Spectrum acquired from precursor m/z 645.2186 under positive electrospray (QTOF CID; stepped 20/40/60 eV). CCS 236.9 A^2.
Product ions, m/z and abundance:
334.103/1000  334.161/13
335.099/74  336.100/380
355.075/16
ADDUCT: [2M+Na]+
FORMULA: C13H18ClN5O2
